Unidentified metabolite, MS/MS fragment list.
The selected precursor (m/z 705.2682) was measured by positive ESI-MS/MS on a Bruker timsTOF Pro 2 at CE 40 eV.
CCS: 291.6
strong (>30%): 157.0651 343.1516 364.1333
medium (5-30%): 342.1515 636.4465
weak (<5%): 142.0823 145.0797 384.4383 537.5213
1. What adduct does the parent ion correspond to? [2M+Na]+
2. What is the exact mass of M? 341.1400
3. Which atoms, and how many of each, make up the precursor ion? C32H32F2N14NaO2+
4. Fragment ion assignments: 157.0651 C11H9O+
5. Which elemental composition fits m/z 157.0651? C11H9O+
6. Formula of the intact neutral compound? C16H16FN7O
7. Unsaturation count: 12
8. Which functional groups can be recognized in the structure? amide; benzene ring; pyrrolidine; aryl fluoride
9. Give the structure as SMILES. Cc1nc(C(=O)N2CCCC2c2cccc(F)c2)nn1-c1nnc[nH]1
